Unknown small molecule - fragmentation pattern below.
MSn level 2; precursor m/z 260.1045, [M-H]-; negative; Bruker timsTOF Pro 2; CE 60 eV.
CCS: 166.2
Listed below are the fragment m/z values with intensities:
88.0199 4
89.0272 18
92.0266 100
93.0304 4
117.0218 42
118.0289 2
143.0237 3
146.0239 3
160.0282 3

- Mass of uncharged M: 261.1113
- Annotated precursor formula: C13H14N3O3-
- Fragmentation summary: 117.0218 C7H3NO-; 92.0266 C4H2N3-; 89.0272 C6H3N-; 88.0199 C6H2N-
- m/z 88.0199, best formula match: C6H2N-
- How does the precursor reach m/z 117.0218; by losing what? C6H11N2O2
- Anyone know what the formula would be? C13H15N3O3
- What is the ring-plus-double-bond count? 8
- Which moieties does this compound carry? amide, benzene ring
- Best-matching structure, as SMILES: CCCOc1ccc(C(=O)Nc2nonc2C)cc1
